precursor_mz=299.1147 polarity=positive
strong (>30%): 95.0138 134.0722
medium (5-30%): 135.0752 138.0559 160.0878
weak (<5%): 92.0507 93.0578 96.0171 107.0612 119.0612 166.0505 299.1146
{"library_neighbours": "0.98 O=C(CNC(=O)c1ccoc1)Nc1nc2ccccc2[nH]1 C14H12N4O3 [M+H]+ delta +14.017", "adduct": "[M+H]+", "formula": "C15H14N4O3", "groups": "amide; benzene ring; furan; imidazole", "smiles": "O=C(Nc1nc2ccccc2[nH]1)C(C)NC(=O)c1ccoc1", "name": "N-(1H-1,3-benzodiazol-2-yl)-2-[(furan-3-yl)formamido]propanamide", "instrument": "Bruker timsTOF Pro 2", "collision_energy": "20/40/60 eV combined", "ccs": "171.7"}
